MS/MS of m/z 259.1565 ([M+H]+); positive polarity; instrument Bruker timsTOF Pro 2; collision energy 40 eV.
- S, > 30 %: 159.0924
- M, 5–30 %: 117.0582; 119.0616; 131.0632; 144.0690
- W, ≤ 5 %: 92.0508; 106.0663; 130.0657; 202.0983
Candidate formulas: C12H23N2O2P (-1.9 ppm), C14H18N4O (+4.5 ppm), C14H26S2 (+6.3 ppm), C9H18F4N4 (+9.5 ppm); 10 CHNOPSFCl formulas within 10 ppm
Top-ranked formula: C14H18N4O
Any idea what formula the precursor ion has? C14H19N4O+
Interpreted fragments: 159.0924 C10H11N2+; 144.0690 C9H8N2+; 131.0632 C8H7N2+; 119.0616 C7H7N2+
double_bond_equivalents: 8
Give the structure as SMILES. Cn1nc(CCNC(=O)NC2CC2)c2ccccc21
